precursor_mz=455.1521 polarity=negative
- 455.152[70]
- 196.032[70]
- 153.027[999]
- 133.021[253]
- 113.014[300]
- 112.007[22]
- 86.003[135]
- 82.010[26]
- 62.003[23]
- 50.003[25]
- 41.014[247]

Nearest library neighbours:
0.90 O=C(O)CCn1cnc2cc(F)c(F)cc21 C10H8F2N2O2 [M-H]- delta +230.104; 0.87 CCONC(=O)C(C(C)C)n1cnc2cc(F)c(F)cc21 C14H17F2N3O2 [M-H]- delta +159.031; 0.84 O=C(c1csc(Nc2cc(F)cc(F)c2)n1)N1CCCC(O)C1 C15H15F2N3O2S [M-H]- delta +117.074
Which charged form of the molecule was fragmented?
[M-H]-
Formula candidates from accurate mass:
C15H27Cl2F5N6 (-0.1 ppm), C21H24F4N4OS (-2.9 ppm), C23H22F2N4O4 (-3.4 ppm); 137 CHNOPSFCl formulas within 5 ppm
MolecularFormula:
C23H22F2N4O4
Annotated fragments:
196.032 C8H4F2N3O-; 86.003 C6N-; 41.014 CHN2-
Name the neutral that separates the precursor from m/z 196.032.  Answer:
C15H17NO3
Count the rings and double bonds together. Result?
14
Compound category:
Benzene and substituted derivatives / Anilides
Tentative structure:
O=C(O)CC1CCC(c2ccc(NC(=O)c3nnc(Nc4ccc(F)c(F)c4)o3)cc2)CC1
MS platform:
Orbitrap ID-X, MSn scans merged into one pseudo-MS2
CE:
merged NCE 20/30/40/60
